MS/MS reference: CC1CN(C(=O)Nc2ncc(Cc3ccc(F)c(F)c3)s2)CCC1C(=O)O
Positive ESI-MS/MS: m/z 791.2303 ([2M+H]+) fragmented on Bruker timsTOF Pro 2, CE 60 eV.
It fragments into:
Strong [above 30% of base peak]	144.1029 [C7H14NO2+]
Medium [5-30%]	98.0962 [C6H12N+] 126.0900 [C7H12NO+] 142.0868 [C7H12NO2+]
Weak [below 5%]	124.0726 124.0770 170.0777
CCS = 264.4
